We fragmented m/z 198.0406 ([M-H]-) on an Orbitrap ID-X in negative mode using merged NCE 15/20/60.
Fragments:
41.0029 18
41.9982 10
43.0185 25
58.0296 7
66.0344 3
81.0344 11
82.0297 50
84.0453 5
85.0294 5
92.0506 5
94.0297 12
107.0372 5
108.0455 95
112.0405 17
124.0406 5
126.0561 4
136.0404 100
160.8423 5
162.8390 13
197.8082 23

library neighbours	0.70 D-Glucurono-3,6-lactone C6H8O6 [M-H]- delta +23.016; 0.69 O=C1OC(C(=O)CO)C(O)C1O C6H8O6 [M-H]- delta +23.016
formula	C8H9NO5
class	Organic acids and derivatives > Carboxylic acids and derivatives > Amino acids, peptides, and analogues
name	Clavulanic acid
smiles	O=C(O)C1C(=CCO)OC2CC(=O)N21
main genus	Streptomyces
